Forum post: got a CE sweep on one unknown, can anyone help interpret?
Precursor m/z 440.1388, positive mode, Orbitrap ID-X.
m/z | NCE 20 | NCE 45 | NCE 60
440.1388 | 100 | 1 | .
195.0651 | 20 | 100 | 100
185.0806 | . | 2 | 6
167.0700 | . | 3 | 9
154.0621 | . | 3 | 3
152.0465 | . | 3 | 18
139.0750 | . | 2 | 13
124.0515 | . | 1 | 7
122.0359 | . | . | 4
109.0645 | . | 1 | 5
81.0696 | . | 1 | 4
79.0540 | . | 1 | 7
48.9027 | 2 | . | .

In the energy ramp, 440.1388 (C21H22N5O4S+) starts as the base peak and 195.0651 (C10H11O4+) ends as it.
ADDUCT: [M+H]+
FORMULA: C21H21N5O4S
SMILES: COc1cc(C(=O)Nc2ccc(-c3nn4c(C)nnc4s3)cc2C)cc(OC)c1OC
